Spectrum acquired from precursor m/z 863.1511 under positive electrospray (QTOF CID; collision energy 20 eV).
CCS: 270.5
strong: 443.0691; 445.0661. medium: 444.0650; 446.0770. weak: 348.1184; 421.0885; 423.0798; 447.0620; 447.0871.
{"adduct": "[2M+Na]+", "formula": "C18H21BrN4O3"}
